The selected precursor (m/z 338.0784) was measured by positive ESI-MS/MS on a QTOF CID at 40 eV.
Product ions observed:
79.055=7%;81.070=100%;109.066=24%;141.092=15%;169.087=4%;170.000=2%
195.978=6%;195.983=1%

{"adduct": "[M+H]+", "formula": "C12H14F3N3O3S", "smiles": "COC(=O)C1CCCC(C(=O)Nc2nnc(C(F)(F)F)s2)C1"}
